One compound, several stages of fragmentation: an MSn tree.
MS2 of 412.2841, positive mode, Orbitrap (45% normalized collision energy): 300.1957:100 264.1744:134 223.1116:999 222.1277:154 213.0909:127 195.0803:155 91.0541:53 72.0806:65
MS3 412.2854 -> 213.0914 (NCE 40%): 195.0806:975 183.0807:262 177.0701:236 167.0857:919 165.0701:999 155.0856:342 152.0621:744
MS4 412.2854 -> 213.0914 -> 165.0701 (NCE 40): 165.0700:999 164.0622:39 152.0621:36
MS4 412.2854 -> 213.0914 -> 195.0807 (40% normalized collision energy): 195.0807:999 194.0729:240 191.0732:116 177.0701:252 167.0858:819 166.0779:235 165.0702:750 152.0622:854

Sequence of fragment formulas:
C26H38NO3+ -(C12H25NO)-> C14H13O2+ -(CH4O2)-> C13H9+
C26H38NO3+ -(C12H25NO)-> C14H13O2+ -(H2O)-> C14H11O+
ADDUCT	[M+H]+
FORMULA	C26H37NO3
SMILES	CC(C)C(=O)Oc1ccc(CO)cc1C(CCN(C(C)C)C(C)C)c1ccccc1
NAME	Fesoterodine
